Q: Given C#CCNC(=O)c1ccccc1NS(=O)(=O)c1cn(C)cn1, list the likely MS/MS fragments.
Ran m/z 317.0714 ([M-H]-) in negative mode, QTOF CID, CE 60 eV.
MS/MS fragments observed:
80.0374; 16 / 81.0456; 100 = C4H5N2- / 91.0431; 18 = C6H5N- / 96.0331; 14 / 145.0411; 80 = C8H5N2O- / 156.0565; 19 / 171.0561; 32 = C10H7N2O- / 183.0438; 59
CCS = 172.9
